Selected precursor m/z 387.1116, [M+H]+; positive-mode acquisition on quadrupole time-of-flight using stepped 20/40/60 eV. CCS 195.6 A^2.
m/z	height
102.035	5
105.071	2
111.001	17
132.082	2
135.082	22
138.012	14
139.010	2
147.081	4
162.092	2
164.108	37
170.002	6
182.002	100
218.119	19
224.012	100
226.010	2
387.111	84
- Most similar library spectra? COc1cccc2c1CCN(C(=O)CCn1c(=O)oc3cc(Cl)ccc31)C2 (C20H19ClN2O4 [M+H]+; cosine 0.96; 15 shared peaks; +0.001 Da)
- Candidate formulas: C11H21F3O11 (+1.9 ppm), C20H19ClN2O4 (+2.6 ppm), C15H19FN4O5S (-4.4 ppm), C13H18N6O6S (+9.0 ppm); 162 CHNOPSFCl formulas within 10 ppm
- What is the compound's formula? C20H19ClN2O4
- Exercise: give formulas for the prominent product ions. 224.012 C10H7ClNO3+; 218.119 C13H16NO2+; 182.002 C8H5ClNO2+; 164.108 C10H14NO+; 135.082 C9H11O+
- What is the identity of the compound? 6-chloro-3-[3-(7-methoxy-1,2,3,4-tetrahydroisoquinolin-2-yl)-3-oxopropyl]-2,3-dihydro-1,3-benzoxazol-2-one
- Propose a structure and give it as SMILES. COc1ccc2c(c1)CN(C(=O)CCn1c(=O)oc3cc(Cl)ccc31)CC2
